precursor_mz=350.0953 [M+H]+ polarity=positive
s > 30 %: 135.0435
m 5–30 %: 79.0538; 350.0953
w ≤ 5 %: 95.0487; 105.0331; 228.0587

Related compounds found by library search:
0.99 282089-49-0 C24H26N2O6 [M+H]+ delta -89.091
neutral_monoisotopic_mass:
349.0885
Which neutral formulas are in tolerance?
C19H15N3O2S (-1.4 ppm), C11H17ClFN7OS (-2.2 ppm), C13H20ClF4NOS (-2.9 ppm), C21H16ClNO2 (+3.1 ppm); 50 CHNOPSFCl formulas within 5 ppm
Elemental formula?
C19H15N3O2S
What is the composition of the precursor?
C19H16N3O2S+
Groups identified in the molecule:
thioether; benzene ring; pyridine
Molecular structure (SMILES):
c1ccc2c(C)cc3nnc(SCc4ccc5c(c4)OCO5)n3c2c1
MS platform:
Orbitrap ID-X
Which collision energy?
merged NCE 20/30/60
